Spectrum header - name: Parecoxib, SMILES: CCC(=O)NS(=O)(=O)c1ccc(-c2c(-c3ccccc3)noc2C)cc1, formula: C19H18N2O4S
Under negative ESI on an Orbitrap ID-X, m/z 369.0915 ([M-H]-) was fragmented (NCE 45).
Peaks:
| m/z | height | Ion |
| ----- | ----- | ----- |
| 266.048 | 7 |  |
| 250.086 | 15 |  |
| 234.091 | 37 | C16H12NO- |
| 207.068 | 30 |  |
| 192.081 | 16 | C14H10N- |
| 173.047 | 30 |  |
| 147.044 | 13 |  |
| 145.053 | 44 | C9H7NO- |
| 119.050 | 100 |  |
| 118.066 | 9 | C8H8N- |
| 72.045 | 12 | C3H6NO- |
| 41.998 | 10 | CNO- |
